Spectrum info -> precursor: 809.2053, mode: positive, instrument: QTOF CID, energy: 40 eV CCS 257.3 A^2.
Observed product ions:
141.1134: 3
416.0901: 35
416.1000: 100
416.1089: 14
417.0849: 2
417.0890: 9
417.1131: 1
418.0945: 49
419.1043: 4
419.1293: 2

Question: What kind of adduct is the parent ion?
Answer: [2M+Na]+
Question: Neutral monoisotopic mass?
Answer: 393.1091
Question: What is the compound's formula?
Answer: C18H20ClN3O5
Question: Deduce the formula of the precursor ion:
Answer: C36H40Cl2N6NaO10+
